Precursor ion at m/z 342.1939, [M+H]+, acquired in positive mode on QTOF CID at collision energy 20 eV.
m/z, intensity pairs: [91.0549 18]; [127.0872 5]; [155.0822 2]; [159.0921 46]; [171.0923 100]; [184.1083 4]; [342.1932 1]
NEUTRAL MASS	341.1852
PRECURSOR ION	C18H24N5O2+
FRAGMENTS	184.1083 C8H14N3O2+; 171.0923 C11H11N2+; 159.0921 C10H11N2+; 127.0872 C6H11N2O+; 91.0549 C7H7+
DIAGNOSTIC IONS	91.0549 = benzyl/tropylium
FORMULA	C18H23N5O2
RDBE	10
GROUPS	lactam, urea, benzene ring, piperazine, imidazole
SMILES	CC1CN(C(=O)NCc2ccc(Cn3ccnc3)cc2)CC(=O)N1C
